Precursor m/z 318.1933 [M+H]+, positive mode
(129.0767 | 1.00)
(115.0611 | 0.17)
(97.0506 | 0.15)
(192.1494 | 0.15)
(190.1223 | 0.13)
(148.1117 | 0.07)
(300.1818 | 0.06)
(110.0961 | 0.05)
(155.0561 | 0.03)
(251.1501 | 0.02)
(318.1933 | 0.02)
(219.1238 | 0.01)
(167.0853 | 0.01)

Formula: C16H23N5O2
Fragments: 190.1223 C12H16NO+, 148.1117 C10H14N+, 129.0767 C4H9N4O+, 115.0611 C3H7N4O+, 97.0506 C3H5N4+
Smiles: c1(COC)nc(NC(=O)CC2(n3cccc3)CCCCC2)n[nH]1
Instrument: Orbitrap ID-X
Collision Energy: NCE 20
